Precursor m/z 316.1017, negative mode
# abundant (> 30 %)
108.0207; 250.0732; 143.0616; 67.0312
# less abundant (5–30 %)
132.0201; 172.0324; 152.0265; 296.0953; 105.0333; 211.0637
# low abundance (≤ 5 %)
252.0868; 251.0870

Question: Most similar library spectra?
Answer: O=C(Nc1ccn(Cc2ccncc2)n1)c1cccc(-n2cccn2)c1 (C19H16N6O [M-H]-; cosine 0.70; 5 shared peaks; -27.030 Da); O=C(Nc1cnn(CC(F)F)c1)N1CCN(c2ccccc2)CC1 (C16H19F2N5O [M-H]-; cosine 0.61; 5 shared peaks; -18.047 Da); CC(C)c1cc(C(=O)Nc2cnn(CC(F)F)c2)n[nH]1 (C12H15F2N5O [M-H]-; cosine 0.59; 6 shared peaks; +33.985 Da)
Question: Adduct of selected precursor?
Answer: [M-H]-
Question: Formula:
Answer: C15H13F2N5O
Question: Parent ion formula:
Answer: C15H12F2N5O-
Question: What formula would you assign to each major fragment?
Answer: 250.0732 C13H8N5O-; 172.0324 C6H4F2N3O-; 143.0616 C9H7N2-; 132.0201 C6H2N3O-; 108.0207 C4H2N3O-
Question: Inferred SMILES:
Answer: n1(-c2cccc(C(=O)Nc3ccn(CC(F)F)n3)c2)cccn1
Question: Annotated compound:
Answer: N-[1-(2,2-difluoroethyl)-1H-pyrazol-3-yl]-3-(1H-pyrazol-1-yl)benzamide
Question: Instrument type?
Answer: Bruker timsTOF Pro 2
Question: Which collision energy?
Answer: 40 eV
Question: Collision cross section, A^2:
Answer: 177.8
